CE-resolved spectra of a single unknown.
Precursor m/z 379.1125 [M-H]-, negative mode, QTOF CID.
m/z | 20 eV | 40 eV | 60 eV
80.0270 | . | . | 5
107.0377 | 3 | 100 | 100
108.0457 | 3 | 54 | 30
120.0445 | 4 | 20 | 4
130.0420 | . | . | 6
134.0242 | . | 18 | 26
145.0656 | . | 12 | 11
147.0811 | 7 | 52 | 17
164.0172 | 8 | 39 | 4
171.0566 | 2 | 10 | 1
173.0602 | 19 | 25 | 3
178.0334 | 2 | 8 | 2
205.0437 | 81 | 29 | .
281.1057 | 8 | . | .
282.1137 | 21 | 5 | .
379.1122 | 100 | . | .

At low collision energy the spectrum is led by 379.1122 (C21H19N2O3S-); at high energy, 107.0377 (C6H5NO-) takes over.
Fragments: 282.1137 C17H16NO3-; 205.0437 C10H9N2OS-; 173.0602 C11H9O2-; 147.0811 C10H11O-; 145.0656 C10H9O-; 134.0242 C7H4NO2-; 120.0445 C7H6NO-; 108.0457 C6H6NO-
Formula: C21H20N2O3S
Smiles: O=C(CC1CCOc2ccccc21)Nc1cccc(OCc2cscn2)c1
